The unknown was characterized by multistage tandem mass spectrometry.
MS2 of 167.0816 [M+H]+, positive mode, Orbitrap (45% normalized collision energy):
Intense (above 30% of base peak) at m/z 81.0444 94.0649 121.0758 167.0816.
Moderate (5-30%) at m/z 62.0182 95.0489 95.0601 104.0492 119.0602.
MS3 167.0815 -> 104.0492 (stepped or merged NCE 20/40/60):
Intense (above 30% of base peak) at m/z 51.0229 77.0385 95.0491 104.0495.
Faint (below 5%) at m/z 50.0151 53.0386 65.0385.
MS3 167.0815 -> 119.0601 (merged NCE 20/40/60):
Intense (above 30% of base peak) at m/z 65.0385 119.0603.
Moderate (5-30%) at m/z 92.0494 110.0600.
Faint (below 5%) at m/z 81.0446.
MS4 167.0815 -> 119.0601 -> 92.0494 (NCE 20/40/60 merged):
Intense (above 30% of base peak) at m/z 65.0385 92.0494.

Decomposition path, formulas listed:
C8H11N2O2+ -(CH5NO2)-> C7H6N+
C8H11N2O2+ -(CH4O2)-> C7H7N2+ -(CHN)-> C6H6N+
Formula: C8H10N2O2
Smiles: O=C(O)C1CCn2cncc2C1
